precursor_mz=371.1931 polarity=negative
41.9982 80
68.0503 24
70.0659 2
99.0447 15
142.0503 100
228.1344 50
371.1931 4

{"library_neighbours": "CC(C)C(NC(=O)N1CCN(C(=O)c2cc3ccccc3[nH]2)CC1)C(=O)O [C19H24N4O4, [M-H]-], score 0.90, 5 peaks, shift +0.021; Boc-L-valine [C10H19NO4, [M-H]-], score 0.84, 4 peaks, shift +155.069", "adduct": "[M-H]-", "formula": "C16H28N4O6", "fragments": "228.1344 C10H18N3O3-; 142.0503 C6H8NO3-; 99.0447 C5H7O2-; 68.0503 C4H6N-; 41.9982 CNO-", "smiles": "CC(C)C(NC(=O)N1CCN(C(=O)NC(C(=O)O)C(C)C)CC1)C(=O)O", "instrument": "Orbitrap ID-X, MSn scans merged into one pseudo-MS2", "collision_energy": "stepped or merged NCE 20/30/40/60"}
